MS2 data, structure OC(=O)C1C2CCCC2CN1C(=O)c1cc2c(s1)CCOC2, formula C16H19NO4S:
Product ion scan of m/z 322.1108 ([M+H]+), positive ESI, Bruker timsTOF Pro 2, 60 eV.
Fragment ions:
S >30%:
137.006 [C7H5OS+] 109.011 [C6H5S+]
M 5-30%:
167.017 [C8H7O2S+] 139.002 65.039 [C5H5+]
W <5%:
110.097 [C7H12N+]
CCS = 174.1
